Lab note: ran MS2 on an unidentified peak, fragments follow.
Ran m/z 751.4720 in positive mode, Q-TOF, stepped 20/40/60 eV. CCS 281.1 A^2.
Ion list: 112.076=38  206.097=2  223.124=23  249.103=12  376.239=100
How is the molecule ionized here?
[2M+H]+
Looking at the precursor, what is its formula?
C42H61F2N6O4+
Which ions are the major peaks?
376.239 C21H31FN3O2+; 249.103 C13H14FN2O2+; 223.124 C12H16FN2O+; 112.076 C6H10NO+
Deduce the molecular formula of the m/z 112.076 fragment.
C6H10NO+
Based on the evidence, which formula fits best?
C21H30FN3O2
In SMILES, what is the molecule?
CC1CCC(CNC(=O)N2CCC(C(=O)Nc3cccc(F)c3)CC2)CC1
What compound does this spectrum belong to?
N4-(3-fluorophenyl)-N1-[(4-methylcyclohexyl)methyl]piperidine-1,4-dicarboxamide
